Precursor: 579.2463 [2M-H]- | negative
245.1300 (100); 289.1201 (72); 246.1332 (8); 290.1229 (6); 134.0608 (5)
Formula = C15H18N2O4
Precursor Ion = C30H35N4O8-
Groups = carboxylic acid, amide, phenol, aniline nitrogen, benzene ring, piperazine
Smiles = O=C(O)C1(C(=O)N2CCN(c3cccc(O)c3)CC2)CC1
Instrument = Bruker timsTOF Pro 2
Collision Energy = stepped 20/40/60 eV
Ccs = 227.6
